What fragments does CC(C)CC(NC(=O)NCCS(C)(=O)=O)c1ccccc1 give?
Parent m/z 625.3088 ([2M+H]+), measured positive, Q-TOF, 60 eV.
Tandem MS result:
mzs: [91.055, 105.071, 107.017, 124.044, 126.047, 127.042, 147.114, 147.117]
intensities: [45, 30, 5, 100, 3, 3, 2, 3]
